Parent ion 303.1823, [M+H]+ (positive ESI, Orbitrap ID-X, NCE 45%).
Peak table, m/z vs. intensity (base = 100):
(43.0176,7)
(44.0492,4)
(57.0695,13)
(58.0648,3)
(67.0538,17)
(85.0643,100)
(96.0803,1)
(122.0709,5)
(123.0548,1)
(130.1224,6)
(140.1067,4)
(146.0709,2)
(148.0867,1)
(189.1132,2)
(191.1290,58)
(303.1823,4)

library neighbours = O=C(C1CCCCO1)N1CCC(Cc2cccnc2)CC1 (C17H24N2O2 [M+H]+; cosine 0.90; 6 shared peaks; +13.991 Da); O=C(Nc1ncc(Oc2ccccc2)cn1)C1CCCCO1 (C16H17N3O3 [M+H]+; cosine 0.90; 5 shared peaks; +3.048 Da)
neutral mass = 302.1743
formula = C16H22N4O2
rdbe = 8
smiles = O=C(C1CCCCO1)N1CC2CN(c3ncccn3)CC2C1
